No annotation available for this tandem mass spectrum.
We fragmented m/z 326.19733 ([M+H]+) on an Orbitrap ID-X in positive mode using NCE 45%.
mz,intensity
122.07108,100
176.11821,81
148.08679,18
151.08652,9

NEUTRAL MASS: 325.1903
PRECURSOR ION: C18H24N5O+
FRAGMENTS: 176.11821 C10H14N3+; 151.08652 C8H11N2O+; 148.08679 C8H10N3+; 122.07108 C6H8N3+
FORMULA: C18H23N5O
RDBE: 10
GROUPS: aniline nitrogen, piperidine, pyrimidine
SMILES: Cc1ccnc(N2CCC(n3nc4c(cc3=O)CCCC4)CC2)n1
